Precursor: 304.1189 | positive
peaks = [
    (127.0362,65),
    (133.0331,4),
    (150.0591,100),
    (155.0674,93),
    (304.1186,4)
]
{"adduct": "[M+H]+", "neutral_mass": "303.1105", "formula": "C14H19F2NO2S", "fragments": "155.0674 C9H9F2+; 150.0591 C5H12NO2S+; 127.0362 C7H5F2+", "smiles": "CCC(NCC1CCCS1(=O)=O)c1ccc(F)cc1F", "instrument": "Bruker timsTOF Pro 2", "collision_energy": "20 eV", "ccs": "165.9"}
